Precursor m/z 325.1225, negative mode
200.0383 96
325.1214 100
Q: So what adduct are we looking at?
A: [M-H]-
Q: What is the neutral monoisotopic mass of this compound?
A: 326.1300
Q: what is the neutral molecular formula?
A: C15H22N2O4S
Q: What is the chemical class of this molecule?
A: Benzenesulfonamides
Q: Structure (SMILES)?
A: CC(O)c1ccc(S(=O)(=O)NC(=O)NC2CCCCC2)cc1
Q: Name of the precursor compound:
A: Hydroxyhexamide
Q: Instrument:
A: Orbitrap ID-X
Q: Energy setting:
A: NCE 20%
